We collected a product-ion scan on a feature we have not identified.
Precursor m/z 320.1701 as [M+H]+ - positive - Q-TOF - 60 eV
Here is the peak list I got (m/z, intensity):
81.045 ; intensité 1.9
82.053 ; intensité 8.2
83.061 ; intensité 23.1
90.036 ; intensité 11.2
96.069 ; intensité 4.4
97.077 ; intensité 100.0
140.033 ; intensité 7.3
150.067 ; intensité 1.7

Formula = C13H20F3N5O
Smiles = CN(CC(F)(F)F)C(=O)N1CCN(C)C(c2nccn2C)C1
Name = N,4-dimethyl-3-(1-methyl-1H-imidazol-2-yl)-N-(2,2,2-trifluoroethyl)piperazine-1-carboxamide
